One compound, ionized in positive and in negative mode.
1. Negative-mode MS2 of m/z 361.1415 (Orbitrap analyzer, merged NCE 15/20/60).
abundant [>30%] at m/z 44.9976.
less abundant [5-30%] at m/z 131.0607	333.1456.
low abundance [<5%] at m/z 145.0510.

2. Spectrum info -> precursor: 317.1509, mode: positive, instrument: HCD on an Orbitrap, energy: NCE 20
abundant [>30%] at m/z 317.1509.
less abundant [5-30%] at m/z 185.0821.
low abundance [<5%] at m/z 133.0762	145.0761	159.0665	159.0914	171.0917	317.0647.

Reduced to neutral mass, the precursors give 316.1433 from 361.1415 as [M+HCOO]-; 316.1436 from 317.1509 as [M+H]+.
Formula: C18H16N6
Fragments: from the [M+HCOO]- precursor, 131.0607 C8H7N2-
Smiles: Cc1nc2ccccc2n1C1CN(c2ncnc3ncccc23)C1
